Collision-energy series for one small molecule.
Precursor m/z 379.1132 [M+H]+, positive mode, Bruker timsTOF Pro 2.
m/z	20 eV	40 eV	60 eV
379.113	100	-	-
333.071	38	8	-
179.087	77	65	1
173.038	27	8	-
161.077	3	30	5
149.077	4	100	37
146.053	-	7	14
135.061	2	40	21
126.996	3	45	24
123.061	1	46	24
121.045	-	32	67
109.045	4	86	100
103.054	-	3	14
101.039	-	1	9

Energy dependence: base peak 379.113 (C18H20FN2O4S+) at low CE -> 109.045 (C7H6F+) at high CE.
Fragments	333.071 C16H14FN2O3S+, 179.087 C11H12FO+, 161.077 C11H10F+, 149.077 C10H10F+, 146.053 C10H7F+, 135.061 C9H8F+, 126.996 C4H3N2OS+, 123.061 C8H8F+
Formula	C18H19FN2O4S
Name	ethyl 2-[4-(4-fluorophenyl)oxane-4-amido]-1,3-thiazole-4-carboxylate
Smiles	CCOC(=O)c1csc(NC(=O)C2(c3ccc(F)cc3)CCOCC2)n1
